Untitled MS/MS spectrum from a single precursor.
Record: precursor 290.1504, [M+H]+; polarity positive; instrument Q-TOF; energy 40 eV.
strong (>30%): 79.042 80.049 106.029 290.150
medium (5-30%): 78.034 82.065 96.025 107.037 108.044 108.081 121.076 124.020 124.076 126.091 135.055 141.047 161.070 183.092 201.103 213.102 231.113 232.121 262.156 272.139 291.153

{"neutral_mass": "289.1426", "precursor_ion": "C15H20N3O3+", "fragments": "106.029 C6H4NO+; 80.049 C5H6N+; 79.042 C5H5N+", "formula": "C15H19N3O3", "rdbe": "8", "groups": "amide; pyridine; pyrrolidine", "smiles": "C12COCCC1(C(=O)NC)CN(C(=O)c1ccncc1)C2"}
